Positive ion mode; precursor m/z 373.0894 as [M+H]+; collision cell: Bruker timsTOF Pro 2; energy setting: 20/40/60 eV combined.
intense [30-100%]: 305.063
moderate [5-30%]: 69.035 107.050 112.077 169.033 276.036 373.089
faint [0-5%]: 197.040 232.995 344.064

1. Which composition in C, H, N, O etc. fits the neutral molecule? C15H20N2O5S2
2. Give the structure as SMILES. Cc1ccc(S(C)(=O)=O)cc1S(=O)(=O)N1CCN(C(=O)C2CC2)C1
